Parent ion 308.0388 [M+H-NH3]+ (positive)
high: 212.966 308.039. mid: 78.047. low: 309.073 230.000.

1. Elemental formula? C13H17BrN4O
2. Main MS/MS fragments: 212.966 C7H6BrN2O+; 78.047 C6H6+
3. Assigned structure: NC1CC12CC(NC(=O)c1nn3c(c1Br)CCC3)C2
4. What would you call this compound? N-{1-aminospiro[2.3]hexan-5-yl}-3-bromo-4H,5H,6H-pyrrolo[1,2-b]pyrazole-2-carboxamide
5. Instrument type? Bruker timsTOF Pro 2
6. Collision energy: 20/40/60 eV combined
7. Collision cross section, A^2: 157.7
